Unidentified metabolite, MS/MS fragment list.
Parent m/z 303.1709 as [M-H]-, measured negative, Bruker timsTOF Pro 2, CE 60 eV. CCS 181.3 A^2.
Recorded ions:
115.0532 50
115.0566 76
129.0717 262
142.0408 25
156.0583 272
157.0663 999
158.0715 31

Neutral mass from [M-H]-: 303.1709 + 1.0073 = 304.1782 Da.
There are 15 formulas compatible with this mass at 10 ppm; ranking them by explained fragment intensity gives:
C17H24N2O3 -1.7 ppm, 100%
C13H20N8O +7.1 ppm, 97%
C15H21FN6 -9.9 ppm, 97%
C10H21FN8O2 +3.4 ppm, 81%
C12H24F4N2O2 +2.6 ppm, 19%
Fragment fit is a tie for C17H24N2O3 and C13H20N8O. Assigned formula C17H24N2O3 (-1.7 ppm, RDBE 7).
Main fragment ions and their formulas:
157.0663 C11H9O-, loss of C6H14N2O2
156.0583 C11H8O-, loss of C6H15N2O2
129.0717 C10H9-, loss of C7H14N2O3
115.0566 C9H7-, loss of C8H16N2O3
Likely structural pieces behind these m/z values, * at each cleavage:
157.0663 *C(=O)C1CC1c1ccccc1C
129.0717 *C1CC1c1ccccc1C
115.0566 *c1ccccc1C1CC1*
Taken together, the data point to Cc1ccccc1C1CC1C(=O)N(CCN(C)C)CC(=O)O (C17H24N2O3).
Record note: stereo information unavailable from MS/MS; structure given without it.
